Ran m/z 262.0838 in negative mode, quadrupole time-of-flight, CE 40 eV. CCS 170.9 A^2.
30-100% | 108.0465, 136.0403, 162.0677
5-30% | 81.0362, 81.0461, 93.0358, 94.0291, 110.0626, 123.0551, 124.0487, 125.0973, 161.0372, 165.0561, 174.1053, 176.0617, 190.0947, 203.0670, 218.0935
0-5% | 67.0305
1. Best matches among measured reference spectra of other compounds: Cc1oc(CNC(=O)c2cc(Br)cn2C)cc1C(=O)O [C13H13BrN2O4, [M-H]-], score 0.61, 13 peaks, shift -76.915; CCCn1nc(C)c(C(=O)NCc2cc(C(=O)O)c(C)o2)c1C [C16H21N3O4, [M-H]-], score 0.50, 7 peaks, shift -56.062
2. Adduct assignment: [M-H]-
3. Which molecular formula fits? C12H13N3O4
4. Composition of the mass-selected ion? C12H12N3O4-
5. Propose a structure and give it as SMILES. Cc1oc(CNC(=O)c2ccnn2C)cc1C(=O)O
